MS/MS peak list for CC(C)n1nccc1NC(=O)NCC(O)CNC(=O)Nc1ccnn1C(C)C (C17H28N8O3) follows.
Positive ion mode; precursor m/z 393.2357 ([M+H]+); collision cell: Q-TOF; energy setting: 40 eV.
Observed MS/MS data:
74.0598 12 C3H8NO+
84.0556 6 C3H6N3+
91.0869 20 C3H11N2O+
110.0353 100 C4H4N3O+
126.1031 3 C6H12N3+
152.0823 39 C7H10N3O+
